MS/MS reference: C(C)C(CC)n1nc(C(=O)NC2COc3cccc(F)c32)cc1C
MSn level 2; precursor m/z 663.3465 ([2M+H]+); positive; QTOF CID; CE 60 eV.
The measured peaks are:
strong (>30%): 179.117 [C10H15N2O+]
medium (5-30%): 109.074 109.077 225.066 [C13H9N2O2+]
